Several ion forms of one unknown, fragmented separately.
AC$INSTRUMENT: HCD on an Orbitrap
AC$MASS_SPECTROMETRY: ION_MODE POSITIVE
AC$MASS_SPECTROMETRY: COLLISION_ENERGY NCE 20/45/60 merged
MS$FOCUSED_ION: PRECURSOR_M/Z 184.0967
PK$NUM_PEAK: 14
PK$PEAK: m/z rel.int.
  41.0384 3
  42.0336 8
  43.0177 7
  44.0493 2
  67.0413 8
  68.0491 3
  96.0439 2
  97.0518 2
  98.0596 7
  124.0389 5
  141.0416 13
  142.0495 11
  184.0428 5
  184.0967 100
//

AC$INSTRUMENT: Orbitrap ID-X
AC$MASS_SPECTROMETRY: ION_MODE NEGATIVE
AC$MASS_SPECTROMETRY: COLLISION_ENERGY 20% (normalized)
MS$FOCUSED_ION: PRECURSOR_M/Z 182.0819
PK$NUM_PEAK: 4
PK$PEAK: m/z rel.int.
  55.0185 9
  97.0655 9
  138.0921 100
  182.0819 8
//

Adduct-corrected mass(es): 183.0894 from 184.0967 as [M+H]+, 183.0892 from 182.0819 as [M-H]-.
{"formula": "C9H13NO3", "fragments": "from the [M-H]- precursor, 138.0921 C8H12NO-", "smiles": "Cc1nc(CC(C)C)oc1C(=O)O"}
